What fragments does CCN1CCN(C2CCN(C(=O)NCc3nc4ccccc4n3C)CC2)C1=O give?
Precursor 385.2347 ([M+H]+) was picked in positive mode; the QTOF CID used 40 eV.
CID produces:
84.081  0.14 <C5H10N+>
115.087  0.08 <C5H11N2O+>
145.077  0.62 <C9H9N2+>
181.134  0.04 <C10H17N2O+>
188.083  1.00 <C10H10N3O+>
198.161  0.36 <C10H20N3O+>
CCS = 188.0
